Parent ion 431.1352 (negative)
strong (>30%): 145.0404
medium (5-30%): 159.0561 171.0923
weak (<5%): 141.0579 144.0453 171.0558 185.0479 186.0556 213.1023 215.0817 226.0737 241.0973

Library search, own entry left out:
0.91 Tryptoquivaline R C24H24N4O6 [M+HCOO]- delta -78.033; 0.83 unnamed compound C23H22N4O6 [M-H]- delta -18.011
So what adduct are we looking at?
[M-H]-
What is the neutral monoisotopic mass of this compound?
432.1434
Neutral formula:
C23H20N4O5
Identify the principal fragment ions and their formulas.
171.0923 C11H11N2-, 159.0561 C9H7N2O-, 145.0404 C8H5N2O-
Which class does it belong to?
Carboxylic acids and derivatives / Amino acids, peptides, and analogues
Compound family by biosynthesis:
Alkaloids / Anthranilic acid alkaloids
Connectivity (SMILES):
c12ccccc1C1(CC(n3cnc4ccccc4c3=O)C(=O)O1)C1N2C(=O)C(C)(C)N1O
Name:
Tryptoquivaline G
What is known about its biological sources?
Aspergillus fumigatus
Instrument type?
Orbitrap ID-X
Which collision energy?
30% (normalized)
